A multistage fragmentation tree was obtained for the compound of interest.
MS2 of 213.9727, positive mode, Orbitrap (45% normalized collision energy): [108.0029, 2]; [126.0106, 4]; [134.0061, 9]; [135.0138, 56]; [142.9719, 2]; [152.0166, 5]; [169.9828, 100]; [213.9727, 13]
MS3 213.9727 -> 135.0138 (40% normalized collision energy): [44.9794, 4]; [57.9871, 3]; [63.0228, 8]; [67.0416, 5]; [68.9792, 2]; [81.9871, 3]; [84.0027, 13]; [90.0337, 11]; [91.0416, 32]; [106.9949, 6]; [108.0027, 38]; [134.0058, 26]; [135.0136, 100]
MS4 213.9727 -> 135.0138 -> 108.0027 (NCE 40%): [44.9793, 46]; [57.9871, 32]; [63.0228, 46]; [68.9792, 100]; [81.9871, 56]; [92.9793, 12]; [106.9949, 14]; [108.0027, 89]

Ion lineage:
C8H5ClNO2S+ -(CClO2)-> C7H5NS+ -(CHN)-> C6H4S+
ADDUCT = [M+H]+
FORMULA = C8H4ClNO2S
SMILES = c1ccc2c(Cl)c(C(=O)O)sc2n1
